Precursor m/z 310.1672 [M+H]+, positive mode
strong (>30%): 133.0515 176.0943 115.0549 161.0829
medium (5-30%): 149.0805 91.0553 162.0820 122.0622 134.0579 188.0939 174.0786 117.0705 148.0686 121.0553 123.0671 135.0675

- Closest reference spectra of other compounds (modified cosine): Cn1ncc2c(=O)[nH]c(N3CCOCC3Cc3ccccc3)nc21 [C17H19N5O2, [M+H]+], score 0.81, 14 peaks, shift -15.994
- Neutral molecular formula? C17H19N5O
- Annotated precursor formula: C17H20N5O+
- What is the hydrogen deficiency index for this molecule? 11
- Structure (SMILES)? c1cccc(CC2COCCN2c2ncnc3c2cnn3C)c1
- Instrument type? Bruker timsTOF Pro 2
- Collision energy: 60 eV
